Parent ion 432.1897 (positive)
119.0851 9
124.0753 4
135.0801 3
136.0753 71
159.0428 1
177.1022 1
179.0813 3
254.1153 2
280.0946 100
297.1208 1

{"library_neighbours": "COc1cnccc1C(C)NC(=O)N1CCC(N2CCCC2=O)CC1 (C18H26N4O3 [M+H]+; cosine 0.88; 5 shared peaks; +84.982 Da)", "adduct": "[M+H]+", "formula": "C23H24F3N3O2", "fragments": "280.0946 C15H13F3NO+, 179.0813 C9H11N2O2+, 136.0753 C8H10NO+, 124.0753 C7H10NO+", "rdbe": "12", "smiles": "Cc1cc(C)c(CNC(=O)c2c(C)cn(Cc3ccc(C(F)(F)F)cc3)c2C)c(=O)[nH]1", "name": "DM-01", "instrument": "Orbitrap ID-X", "collision_energy": "30% (normalized)"}
